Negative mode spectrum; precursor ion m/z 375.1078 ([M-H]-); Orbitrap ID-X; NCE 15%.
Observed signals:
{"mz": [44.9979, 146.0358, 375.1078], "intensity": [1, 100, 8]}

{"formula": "C18H15F3N4O2", "smiles": "O=C(CCCn1nnc2ccccc2c1=O)Nc1ccc(C(F)(F)F)cc1"}
